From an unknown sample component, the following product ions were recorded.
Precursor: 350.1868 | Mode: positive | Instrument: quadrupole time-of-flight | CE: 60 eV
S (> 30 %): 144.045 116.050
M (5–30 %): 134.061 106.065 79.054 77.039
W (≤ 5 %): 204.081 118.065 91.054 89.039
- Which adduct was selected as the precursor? [M+H]+
- Neutral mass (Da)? 349.1790
- Which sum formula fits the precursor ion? C21H24N3O2+
- What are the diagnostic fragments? 91.054 = benzyl/tropylium; 77.039 = phenyl
- Which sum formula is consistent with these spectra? C21H23N3O2
- Molecular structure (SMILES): CC(C)(C)NC(=O)c1cccc(CNC(=O)c2ccc3[nH]ccc3c2)c1
